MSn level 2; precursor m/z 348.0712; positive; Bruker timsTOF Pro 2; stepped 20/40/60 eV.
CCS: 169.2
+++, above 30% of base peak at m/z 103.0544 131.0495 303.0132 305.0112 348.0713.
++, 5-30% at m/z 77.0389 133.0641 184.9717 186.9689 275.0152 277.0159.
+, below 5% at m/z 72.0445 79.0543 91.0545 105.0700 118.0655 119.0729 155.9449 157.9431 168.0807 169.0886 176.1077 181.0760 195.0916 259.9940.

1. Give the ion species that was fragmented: [M+H]+
2. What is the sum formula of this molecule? C16H18BrN3O
3. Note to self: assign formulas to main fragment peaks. 303.0132 C14H12BrN2O+; 184.9717 C6H6BrN2+; 176.1077 C11H14NO+; 133.0641 C9H9O+; 131.0495 C9H7O+; 105.0700 C8H9+; 103.0544 C8H7+; 77.0389 C6H5+
4. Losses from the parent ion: C2H7N (dimethylamine or ethylamine) to 303.0132
5. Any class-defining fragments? 77.0389 = phenyl
6. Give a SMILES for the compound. CN(C)C(=O)c1cccc(CCNc2ccc(Br)cn2)c1
7. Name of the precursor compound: 3-{2-[(5-bromopyridin-2-yl)amino]ethyl}-N,N-dimethylbenzamide
